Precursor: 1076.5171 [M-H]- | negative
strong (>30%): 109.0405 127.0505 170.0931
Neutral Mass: 1077.5243
Formula: C50H71N13O14
Smiles: CCC(C)C(NC(=O)C(Cc1ccccc1)NC(=O)C(CCC(N)=O)NC(=O)CNC(=O)C(CC(N)=O)NC(=O)C(CCC(N)=O)NC(=O)C1CCCN1C(=O)C(CCC(N)=O)NC(=O)C(N)Cc1ccccc1)C(=O)O
Name: Nucleoprotein (396-404)
Instrument: Orbitrap ID-X
Collision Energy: NCE 60%
